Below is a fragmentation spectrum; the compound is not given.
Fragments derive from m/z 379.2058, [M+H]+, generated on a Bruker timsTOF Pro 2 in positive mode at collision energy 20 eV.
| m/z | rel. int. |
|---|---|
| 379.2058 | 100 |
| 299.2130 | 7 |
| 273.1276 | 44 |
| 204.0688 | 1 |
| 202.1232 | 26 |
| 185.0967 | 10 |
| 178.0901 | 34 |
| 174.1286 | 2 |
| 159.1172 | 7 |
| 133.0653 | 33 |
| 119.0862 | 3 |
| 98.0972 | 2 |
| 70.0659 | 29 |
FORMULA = C20H30N2O3S
SMILES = S(C)(=O)(=O)C1(CNC(=O)N2CCCC2c2c(C)cccc2C)CCCC1
